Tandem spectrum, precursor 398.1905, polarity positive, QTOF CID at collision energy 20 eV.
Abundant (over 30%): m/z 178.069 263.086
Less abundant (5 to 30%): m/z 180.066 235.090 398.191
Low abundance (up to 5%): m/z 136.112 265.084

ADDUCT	[M+H]+
FORMULA	C22H27N3O2S
GROUPS	amide, aniline nitrogen, thioether, benzene ring
SMILES	Cc1cc(C)c(NC(=O)CNC(=O)CN2CCCSc3ccccc32)c(C)c1
